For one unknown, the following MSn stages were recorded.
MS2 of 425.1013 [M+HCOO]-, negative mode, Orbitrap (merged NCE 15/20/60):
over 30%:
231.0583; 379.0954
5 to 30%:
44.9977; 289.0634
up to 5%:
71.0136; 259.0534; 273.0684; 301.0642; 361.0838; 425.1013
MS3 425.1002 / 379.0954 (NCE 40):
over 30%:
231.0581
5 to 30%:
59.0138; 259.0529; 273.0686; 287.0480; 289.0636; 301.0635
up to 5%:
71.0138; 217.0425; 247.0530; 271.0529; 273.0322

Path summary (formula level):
C20H22ClO8-, minus CH2O2 gives C19H20ClO6-
{"formula": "C19H21ClO6", "smiles": "C1(CO)OC(c2ccc(Cl)c(Cc3ccc(O)cc3)c2)C(O)C(O)C1O"}
